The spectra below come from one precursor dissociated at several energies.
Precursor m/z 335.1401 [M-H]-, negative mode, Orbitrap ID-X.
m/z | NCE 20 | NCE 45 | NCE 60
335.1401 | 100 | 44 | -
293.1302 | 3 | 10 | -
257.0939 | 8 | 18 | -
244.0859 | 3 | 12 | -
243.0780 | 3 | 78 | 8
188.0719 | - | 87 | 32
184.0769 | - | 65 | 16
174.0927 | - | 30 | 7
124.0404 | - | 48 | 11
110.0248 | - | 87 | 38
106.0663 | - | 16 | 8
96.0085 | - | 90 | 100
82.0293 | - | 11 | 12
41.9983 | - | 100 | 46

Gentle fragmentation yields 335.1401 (C20H19N2O3-) as the main ion, while stronger fragmentation makes 96.0085 (C4H2NO2-) the main ion.
Main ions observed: 257.0939 C14H13N2O3-; 244.0859 C13H12N2O3-; 243.0780 C13H11N2O3-; 188.0719 C11H10NO2-; 184.0769 C12H10NO-; 174.0927 C11H12NO-; 110.0248 C5H4NO2-; 106.0663 C7H8N-. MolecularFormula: C20H20N2O3. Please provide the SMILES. c1(C)cccc(NC(=O)CN2C(=O)C3C4C=CC(C5CC45)C3C2=O)c1.
